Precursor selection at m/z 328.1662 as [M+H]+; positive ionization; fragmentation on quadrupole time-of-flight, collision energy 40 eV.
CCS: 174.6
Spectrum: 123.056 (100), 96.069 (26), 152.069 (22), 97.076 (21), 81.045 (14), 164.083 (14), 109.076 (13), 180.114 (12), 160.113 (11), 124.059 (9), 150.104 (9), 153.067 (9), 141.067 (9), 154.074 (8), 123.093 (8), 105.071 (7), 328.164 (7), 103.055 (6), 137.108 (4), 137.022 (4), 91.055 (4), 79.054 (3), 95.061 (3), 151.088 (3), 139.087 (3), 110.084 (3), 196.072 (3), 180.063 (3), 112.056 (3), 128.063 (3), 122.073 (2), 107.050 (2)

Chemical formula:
C18H21N3O3
Annotated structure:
Cc1cc(C(=O)N(C2CC2)C(Cc2ccccc2)C(=O)O)n(C)n1
Compound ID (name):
2-[N-cyclopropyl-1-(1,3-dimethyl-1H-pyrazol-5-yl)formamido]-3-phenylpropanoic acid
